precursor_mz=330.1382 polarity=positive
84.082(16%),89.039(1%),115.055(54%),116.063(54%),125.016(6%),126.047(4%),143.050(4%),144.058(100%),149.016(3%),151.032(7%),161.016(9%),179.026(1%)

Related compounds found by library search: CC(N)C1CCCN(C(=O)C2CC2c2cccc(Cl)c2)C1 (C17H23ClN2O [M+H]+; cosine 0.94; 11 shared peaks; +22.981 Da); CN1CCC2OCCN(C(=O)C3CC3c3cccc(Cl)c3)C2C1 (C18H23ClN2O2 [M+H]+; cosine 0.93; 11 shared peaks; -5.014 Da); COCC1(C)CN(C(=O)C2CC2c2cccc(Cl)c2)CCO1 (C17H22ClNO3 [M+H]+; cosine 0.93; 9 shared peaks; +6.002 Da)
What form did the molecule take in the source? [M+H]+
Mass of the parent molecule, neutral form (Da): 329.1295
Proposed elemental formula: C18H20ClN3O
Fingerprint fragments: 125.016 = chlorobenzyl
Annotation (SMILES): c1ccn(CC2CCCN2C(=O)C2CC2c2cccc(Cl)c2)n1
Instrument: Bruker timsTOF Pro 2
CE: 60 eV
Collision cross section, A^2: 183.4
